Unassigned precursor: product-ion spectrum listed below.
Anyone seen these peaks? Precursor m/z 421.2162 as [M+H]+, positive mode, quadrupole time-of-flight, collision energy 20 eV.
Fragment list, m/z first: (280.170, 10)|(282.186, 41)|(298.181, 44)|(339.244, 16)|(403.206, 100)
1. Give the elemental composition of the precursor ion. C22H33N2O4S+
2. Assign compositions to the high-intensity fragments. 403.206 C22H31N2O3S+; 298.181 C19H24NO2+; 282.186 C19H24NO+
3. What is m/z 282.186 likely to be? C19H24NO+
4. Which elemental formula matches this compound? C22H32N2O4S
5. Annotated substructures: amide; alcohol; sulfonamide; benzene ring
6. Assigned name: 3-hydroxy-N-[(4-{[(propan-2-yl)sulfamoyl]methyl}phenyl)methyl]adamantane-1-carboxamide
7. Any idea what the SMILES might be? c1cc(CS(=O)(=O)NC(C)C)ccc1CNC(=O)C12CC3CC(CC(O)(C3)C1)C2
